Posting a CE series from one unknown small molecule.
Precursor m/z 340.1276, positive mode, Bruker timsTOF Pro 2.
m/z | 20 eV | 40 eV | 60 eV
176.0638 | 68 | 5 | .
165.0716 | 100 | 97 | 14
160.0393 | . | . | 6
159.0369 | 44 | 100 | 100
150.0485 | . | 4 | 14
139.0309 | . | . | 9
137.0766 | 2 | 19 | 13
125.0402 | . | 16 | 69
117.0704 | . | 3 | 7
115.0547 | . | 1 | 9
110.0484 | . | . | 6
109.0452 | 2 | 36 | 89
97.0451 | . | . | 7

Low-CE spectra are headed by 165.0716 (C10H10FO+); high-CE spectra are headed by 159.0369 (C6H5F2N2O+).
Question: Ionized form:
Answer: [M+H]+
Question: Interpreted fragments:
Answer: 165.0716 C10H10FO+; 159.0369 C6H5F2N2O+; 137.0766 C9H10F+; 125.0402 C7H6FO+; 109.0452 C7H6F+
Question: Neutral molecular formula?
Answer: C16H16F3N3O2
Question: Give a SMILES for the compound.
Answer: O=C(NC1CCCOc2cc(F)ccc21)c1ccn(CC(F)F)n1
